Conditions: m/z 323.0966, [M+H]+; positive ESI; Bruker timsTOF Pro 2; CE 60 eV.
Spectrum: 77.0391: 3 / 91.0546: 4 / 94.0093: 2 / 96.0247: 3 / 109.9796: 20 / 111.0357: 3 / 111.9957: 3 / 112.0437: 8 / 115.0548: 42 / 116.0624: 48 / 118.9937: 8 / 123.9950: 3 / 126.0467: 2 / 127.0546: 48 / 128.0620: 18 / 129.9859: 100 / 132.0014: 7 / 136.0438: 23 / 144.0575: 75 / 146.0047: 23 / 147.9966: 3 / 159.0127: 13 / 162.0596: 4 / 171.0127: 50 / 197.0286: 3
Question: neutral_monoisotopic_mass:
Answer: 322.0884
Question: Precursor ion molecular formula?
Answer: C16H17ClFN2O2+
Question: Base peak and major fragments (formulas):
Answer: 171.0127 C7H5ClFN2+, 129.9859 C5H2ClFN+, 116.0624 C9H8+
Question: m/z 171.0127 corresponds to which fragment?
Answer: C7H5ClFN2+
Question: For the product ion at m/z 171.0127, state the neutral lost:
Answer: C9H12O2
Question: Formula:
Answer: C16H16ClFN2O2
Question: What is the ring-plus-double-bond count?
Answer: 9
Question: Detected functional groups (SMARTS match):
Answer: alcohol, methoxy, aniline nitrogen, benzene ring, pyridine, pyrrolidine, aryl fluoride
Question: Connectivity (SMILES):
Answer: COc1cccc(C2CC(O)CN2c2ncc(Cl)cc2F)c1
